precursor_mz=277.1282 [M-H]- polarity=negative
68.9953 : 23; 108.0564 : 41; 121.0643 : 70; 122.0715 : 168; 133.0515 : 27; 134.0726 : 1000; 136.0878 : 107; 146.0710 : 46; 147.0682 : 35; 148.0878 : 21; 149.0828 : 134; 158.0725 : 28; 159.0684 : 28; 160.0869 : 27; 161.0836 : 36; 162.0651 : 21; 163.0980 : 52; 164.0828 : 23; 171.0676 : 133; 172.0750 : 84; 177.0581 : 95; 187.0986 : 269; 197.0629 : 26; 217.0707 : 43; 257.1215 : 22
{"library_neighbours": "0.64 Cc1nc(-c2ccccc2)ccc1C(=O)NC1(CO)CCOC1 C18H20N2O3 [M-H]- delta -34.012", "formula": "C11H17F3N4O", "smiles": "Cc1n[nH]c(C2CCOC2CN(C)CC(F)(F)F)n1", "instrument": "Bruker timsTOF Pro 2", "collision_energy": "40 eV", "ccs": "159.5"}
